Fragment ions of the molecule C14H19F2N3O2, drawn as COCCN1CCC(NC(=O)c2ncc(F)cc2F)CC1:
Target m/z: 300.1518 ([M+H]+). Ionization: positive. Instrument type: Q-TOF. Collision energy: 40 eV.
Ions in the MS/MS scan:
mz	Int.	Ion
84.0809	24	C5H10N+
88.0757	30	C4H10NO+
98.0975	10	C6H12N+
110.0967	27	C7H12N+
114.0151	10	C5H2F2N+
114.0916	13	C6H12NO+
141.0264	22	C6H3F2N2+
142.0102	44	C6H2F2NO+
142.1231	100	C8H16NO+
153.1024	39	C8H13N2O+
185.1282	17	C9H17N2O2+
197.0523	16	C9H7F2N2O+
CCS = 164.2
